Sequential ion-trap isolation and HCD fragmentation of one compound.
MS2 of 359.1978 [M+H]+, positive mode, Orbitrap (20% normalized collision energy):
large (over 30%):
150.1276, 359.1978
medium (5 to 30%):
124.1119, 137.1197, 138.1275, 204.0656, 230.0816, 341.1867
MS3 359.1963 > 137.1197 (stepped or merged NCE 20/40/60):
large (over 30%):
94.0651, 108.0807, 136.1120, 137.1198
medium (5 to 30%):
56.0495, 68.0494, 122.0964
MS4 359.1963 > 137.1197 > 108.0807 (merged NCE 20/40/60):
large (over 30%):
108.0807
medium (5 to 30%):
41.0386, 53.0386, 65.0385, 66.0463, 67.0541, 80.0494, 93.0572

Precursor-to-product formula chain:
C20H27N2O4+ -(C11H12NO4)-> C9H15N+ -(C2H5)-> C7H10N+
{"formula": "C20H26N2O4", "smiles": "CC(Oc1ccc2c(c1)OCO2)C(=O)N1CC(N2CC3CCCC3C2)C1"}
